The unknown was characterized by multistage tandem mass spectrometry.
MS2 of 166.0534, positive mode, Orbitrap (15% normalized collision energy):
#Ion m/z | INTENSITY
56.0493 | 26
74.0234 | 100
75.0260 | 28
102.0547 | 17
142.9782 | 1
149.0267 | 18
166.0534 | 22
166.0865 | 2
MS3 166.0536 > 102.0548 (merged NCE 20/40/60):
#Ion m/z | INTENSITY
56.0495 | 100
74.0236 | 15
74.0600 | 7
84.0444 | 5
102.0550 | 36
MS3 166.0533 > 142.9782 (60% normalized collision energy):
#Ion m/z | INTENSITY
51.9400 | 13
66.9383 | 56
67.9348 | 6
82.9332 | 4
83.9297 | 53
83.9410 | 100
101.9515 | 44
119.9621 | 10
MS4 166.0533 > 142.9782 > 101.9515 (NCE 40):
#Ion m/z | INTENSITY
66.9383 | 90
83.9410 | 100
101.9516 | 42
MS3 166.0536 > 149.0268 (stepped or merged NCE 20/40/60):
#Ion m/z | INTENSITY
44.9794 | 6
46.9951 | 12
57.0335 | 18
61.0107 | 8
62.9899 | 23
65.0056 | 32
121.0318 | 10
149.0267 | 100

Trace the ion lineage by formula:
C5H12NO3S+ -(CH4OS)-> C4H8NO2+
C5H12NO3S+ -(H3N)-> C5H9O3S+
1. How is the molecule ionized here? [M+H]+
2. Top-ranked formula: C5H11NO3S
3. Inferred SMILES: C[S+]([O-])CCC(N)C(=O)O
